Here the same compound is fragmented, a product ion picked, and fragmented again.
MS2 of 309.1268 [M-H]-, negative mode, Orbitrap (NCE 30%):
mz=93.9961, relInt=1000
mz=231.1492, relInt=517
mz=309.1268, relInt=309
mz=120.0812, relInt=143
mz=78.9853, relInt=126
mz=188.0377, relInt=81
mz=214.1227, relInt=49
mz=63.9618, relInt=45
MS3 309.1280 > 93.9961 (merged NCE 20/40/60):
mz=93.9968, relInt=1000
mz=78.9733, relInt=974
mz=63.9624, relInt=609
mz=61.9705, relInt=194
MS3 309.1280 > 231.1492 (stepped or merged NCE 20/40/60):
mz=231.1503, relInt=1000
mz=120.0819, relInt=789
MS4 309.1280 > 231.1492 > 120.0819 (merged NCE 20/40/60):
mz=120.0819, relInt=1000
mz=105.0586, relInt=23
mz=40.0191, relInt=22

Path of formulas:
C15H21N2O3S- -(C14H17NO)-> CH4NO2S-
C15H21N2O3S- -(CH2O2S)-> C14H19N2O- -(C6H9NO)-> C8H10N-
- Which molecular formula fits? C15H22N2O3S
- Connectivity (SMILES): C1CC(C(=O)Nc2cc(C)cc(C)c2)CCN1S(C)(=O)=O
